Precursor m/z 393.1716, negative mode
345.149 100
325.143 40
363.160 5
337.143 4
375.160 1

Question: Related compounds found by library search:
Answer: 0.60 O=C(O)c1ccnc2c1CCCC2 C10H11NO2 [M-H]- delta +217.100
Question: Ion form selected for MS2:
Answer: [M-H]-
Question: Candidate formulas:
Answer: C11H25F3N6O6 (+0.3 ppm), C21H27FO6 (-0.7 ppm), C11H27N10O2PS (+3.0 ppm), C12H26F4N6O2S (+3.7 ppm), C13H25F2N8O2P (-4.4 ppm); 48 CHNOPSFCl formulas within 5 ppm
Question: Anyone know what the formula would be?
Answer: C21H27FO6
Question: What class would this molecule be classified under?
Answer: Hydroxysteroids
Question: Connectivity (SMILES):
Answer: CC12C=CC(=O)C=C1CCC1C3CC(O)C(O)(C(=O)CO)C3(C)CC(O)C12F
Question: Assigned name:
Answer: triamcinolone
Question: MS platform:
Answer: Orbitrap ID-X
Question: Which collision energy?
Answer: NCE 20%
